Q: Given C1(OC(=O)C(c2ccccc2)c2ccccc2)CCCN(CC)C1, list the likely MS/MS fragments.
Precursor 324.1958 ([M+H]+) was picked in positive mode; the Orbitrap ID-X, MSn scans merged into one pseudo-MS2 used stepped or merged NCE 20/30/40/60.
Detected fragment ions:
strong (>30%): 324.1955 167.0854 112.1119
medium (5-30%): 166.0776 165.0698 152.0619 130.1226 84.0806 56.0494
weak (<5%): 163.0542 150.0462 141.0697 128.0619 115.0541 58.0650 55.0541
